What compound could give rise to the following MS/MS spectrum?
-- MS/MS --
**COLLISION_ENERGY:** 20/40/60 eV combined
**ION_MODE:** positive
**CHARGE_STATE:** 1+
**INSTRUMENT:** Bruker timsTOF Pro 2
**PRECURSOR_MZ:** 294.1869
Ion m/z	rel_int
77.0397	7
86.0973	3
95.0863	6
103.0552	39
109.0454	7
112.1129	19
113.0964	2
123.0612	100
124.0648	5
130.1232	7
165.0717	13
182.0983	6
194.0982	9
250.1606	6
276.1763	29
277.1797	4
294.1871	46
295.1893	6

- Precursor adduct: [M+H]+
- Marker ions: 109.0454 = fluorobenzyl
- State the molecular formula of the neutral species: C17H24FNO2
- Anyone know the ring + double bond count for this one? 6
- What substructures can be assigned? amide; benzene ring; aryl fluoride
- Tentative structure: C1C(C)OC(C)C1CNC(=O)CC(C)c1ccc(F)cc1
